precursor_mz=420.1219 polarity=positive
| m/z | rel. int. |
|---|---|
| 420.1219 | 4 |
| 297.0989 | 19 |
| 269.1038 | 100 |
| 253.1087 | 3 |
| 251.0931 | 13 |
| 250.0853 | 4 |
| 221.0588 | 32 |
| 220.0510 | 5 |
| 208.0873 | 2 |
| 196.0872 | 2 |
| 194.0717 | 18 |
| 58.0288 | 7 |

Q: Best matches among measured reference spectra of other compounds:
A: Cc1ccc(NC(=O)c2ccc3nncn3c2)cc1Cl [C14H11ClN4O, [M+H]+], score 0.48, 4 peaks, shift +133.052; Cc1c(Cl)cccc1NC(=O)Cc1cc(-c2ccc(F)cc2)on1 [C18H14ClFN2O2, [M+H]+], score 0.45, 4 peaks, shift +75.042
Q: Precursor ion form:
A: [M+H]+
Q: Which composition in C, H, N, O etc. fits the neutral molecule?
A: C22H18ClN5O2
Q: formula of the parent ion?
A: C22H19ClN5O2+
Q: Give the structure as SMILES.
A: c1(-c2cnc3cnc(C(=O)N(C)c4ccc(Cl)cc4)cn23)ccc(C(=O)NC)cc1
Q: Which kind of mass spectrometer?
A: Orbitrap ID-X
Q: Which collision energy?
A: 45% (normalized)
